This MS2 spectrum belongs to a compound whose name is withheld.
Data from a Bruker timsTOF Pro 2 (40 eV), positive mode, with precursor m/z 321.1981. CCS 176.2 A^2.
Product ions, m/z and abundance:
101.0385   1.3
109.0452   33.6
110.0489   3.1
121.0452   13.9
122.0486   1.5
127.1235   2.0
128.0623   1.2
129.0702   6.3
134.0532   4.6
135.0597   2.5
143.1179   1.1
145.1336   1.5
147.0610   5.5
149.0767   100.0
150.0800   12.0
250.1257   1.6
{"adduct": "[M+H]+", "fragments": "149.0767 C10H10F+; 147.0610 C10H8F+; 129.0702 C10H9+; 121.0452 C8H6F+; 109.0452 C7H6F+", "formula": "C18H25FN2O2", "smiles": "CC(O)CN1CCN(C(=O)C2(c3cccc(F)c3)CCC2)CC1"}
